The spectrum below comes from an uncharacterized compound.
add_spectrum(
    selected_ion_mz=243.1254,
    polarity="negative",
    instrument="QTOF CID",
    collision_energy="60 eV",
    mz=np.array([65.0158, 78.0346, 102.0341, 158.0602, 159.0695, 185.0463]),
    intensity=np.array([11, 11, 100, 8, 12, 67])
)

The [M-H]- assignment implies a neutral mass of 243.1254 + 1.0073 = 244.1327 Da.
The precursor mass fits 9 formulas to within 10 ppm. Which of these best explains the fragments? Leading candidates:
C5H18ClFN8 -0.1 ppm, 37%
C13H16N4O +1.1 ppm, 100%
C8H16F4N4 +6.4 ppm, 36%
C12H20O5 +6.6 ppm, 84%
Evidence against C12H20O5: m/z 159.0695 is matched only by C8H7N4- from C13H16N4O.
We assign C13H16N4O, which fits the MS/MS peaks best (+1.1 ppm; RDBE = 8).
The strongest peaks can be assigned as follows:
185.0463 C9H5N4O-, loss of C4H10
159.0695 C8H7N4-, loss of C5H8O
78.0346 C5H4N-, loss of C8H11N3O
65.0158 C3HN2-, loss of C10H14N2O
Fragment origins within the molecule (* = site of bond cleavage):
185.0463 *C(=O)Nc1cc(-c2ccncc2)n[nH]1
159.0695 *Nc1cc(-c2ccncc2)n[nH]1
78.0346 *c1ccncc1
65.0158 *c1cc(*)[nH]n1
Which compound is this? 2,2-dimethyl-N-[3-(pyridin-4-yl)-1H-pyrazol-5-yl]propanamide, C13H16N4O, SMILES CC(C)(C)C(=O)Nc1cc(-c2ccncc2)n[nH]1.
